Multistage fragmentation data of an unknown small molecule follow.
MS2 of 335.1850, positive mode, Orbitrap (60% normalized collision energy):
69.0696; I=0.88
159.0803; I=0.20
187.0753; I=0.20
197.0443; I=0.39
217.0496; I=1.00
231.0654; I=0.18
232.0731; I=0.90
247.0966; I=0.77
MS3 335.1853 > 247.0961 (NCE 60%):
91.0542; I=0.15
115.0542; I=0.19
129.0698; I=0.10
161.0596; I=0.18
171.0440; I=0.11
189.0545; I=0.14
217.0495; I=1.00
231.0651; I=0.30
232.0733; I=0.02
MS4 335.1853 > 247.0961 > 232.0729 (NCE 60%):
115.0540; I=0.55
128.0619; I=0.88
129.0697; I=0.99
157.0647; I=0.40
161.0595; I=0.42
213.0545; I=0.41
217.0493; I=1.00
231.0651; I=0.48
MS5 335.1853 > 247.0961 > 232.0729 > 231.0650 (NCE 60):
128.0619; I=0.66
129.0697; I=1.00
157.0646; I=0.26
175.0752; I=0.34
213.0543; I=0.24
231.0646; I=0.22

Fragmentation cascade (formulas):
C19H27O5+ -(C5H12O)-> C14H15O4+ -(CH3)-> C13H12O4+ -(H)-> C13H11O4+
1. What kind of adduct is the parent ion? [M+H]+
2. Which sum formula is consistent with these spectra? C19H26O5
3. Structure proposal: COC(=O)c1c2c(c(OC)c3c1CCC(C)(C)O3)OC(C)(C)CC2
